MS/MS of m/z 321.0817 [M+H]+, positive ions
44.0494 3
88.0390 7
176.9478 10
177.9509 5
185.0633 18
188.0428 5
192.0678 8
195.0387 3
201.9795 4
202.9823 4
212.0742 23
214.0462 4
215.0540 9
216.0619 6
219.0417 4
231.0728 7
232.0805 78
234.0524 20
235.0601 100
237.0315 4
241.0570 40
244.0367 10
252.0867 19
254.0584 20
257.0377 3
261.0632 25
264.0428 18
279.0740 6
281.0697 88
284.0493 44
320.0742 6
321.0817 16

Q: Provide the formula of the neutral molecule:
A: C14H10F6N2
Q: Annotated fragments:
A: 284.0493 C14H7F5N+, 281.0697 C14H9F4N2+, 261.0632 C14H8F3N2+, 235.0601 C13H8F3N+, 232.0805 C13H10F2N2+
Q: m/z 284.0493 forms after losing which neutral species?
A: FH4N
Q: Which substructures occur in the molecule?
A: aniline nitrogen; benzene ring; trifluoromethyl
Q: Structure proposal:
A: Nc1ccc(-c2ccc(N)cc2C(F)(F)F)c(C(F)(F)F)c1
Q: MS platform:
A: Orbitrap ID-X
Q: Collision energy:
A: 60% (normalized)
